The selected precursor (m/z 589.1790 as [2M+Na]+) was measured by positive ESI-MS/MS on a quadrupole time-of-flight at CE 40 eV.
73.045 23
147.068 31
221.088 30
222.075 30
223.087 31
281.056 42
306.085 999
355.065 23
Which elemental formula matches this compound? C15H13N3O3
Resolved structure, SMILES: O=c1n(Cc2ccc3c(c2)OCCO3)nc2ccccn12
